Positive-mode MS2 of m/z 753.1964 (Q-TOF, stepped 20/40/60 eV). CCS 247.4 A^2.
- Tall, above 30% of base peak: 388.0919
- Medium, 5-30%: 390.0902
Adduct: [2M+Na]+
Formula: C14H18F3N3O3S
